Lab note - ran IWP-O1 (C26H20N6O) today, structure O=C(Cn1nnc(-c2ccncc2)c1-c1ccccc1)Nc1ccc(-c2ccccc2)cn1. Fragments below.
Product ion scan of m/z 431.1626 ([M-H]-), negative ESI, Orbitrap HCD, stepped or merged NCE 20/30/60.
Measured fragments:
strong (>30%): 104.050 207.092 221.083 431.161
medium (5-30%): 90.034 117.045 118.041 129.046 169.077 180.082 205.077 224.082
weak (<5%): 89.039 102.035 103.030 196.076 204.069 225.103 261.077
